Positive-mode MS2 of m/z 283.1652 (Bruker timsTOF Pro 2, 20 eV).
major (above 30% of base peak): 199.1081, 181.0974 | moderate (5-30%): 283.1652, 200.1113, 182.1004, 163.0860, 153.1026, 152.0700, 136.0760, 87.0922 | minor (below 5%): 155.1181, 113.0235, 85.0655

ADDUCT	[M+H]+
FORMULA	C14H22N2O4
SMILES	CC(C)(C)C(=O)N1CCN(C(=O)C2(C(=O)O)CC2)CC1
